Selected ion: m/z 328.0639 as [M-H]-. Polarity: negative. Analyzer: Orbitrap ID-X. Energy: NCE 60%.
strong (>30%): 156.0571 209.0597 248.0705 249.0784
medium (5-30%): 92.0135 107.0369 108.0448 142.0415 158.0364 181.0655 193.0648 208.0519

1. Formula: C17H15NO4S
2. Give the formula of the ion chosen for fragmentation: C17H14NO4S-
3. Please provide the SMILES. COc1ccc2cc(S(=O)(=O)Nc3cccc(O)c3)ccc2c1
4. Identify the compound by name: N-(3-hydroxyphenyl)-6-methoxy-2-naphthalenesulfonamide
